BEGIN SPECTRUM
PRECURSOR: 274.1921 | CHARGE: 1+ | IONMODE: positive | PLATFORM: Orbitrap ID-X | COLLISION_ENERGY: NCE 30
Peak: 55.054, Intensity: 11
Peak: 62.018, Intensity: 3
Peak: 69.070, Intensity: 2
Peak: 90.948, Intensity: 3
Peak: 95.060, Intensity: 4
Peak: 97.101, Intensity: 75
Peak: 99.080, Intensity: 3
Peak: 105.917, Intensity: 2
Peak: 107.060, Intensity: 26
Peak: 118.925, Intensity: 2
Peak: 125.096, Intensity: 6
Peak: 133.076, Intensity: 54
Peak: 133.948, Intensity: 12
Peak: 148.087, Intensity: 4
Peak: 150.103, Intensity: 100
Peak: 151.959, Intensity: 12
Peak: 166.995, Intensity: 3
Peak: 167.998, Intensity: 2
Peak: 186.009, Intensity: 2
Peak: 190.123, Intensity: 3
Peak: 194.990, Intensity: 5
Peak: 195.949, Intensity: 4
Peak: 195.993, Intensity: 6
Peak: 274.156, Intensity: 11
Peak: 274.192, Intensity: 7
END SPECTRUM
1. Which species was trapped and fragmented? [M+H]+
2. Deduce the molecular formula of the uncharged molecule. C16H23N3O
3. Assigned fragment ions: 150.103 C8H12N3+; 133.076 C8H9N2+; 97.101 C7H13+
4. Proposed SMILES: CC1(C)CCC(C(=O)NC2(c3ncccn3)CCC2)C1
